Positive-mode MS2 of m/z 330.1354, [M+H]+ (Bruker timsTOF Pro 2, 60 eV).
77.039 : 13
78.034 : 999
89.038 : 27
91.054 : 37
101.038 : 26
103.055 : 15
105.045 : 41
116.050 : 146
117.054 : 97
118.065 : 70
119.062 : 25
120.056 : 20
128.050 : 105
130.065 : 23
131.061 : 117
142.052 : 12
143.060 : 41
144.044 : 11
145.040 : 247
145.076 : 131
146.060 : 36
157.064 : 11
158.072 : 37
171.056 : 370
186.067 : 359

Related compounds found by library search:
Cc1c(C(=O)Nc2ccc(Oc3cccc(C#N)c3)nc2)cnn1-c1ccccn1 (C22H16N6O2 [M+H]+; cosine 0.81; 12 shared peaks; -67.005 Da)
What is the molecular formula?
C19H15N5O
Identify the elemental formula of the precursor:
C19H16N5O+
Translate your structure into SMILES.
Cc1c(C(=O)Nc2cnc3ccccc3c2)cnn1-c1ccccn1
